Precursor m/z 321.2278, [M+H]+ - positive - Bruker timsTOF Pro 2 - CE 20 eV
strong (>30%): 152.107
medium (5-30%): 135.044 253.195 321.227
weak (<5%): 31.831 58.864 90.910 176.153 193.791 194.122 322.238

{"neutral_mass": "320.2212", "formula": "C17H28N4O2", "smiles": "COC1CCN(C2CCCC2N(C)C(=O)CCn2cccn2)C1", "name": "N-[(1R,2S)-2-(3-methoxypyrrolidin-1-yl)cyclopentyl]-N-methyl-3-(1H-pyrazol-1-yl)propanamide"}
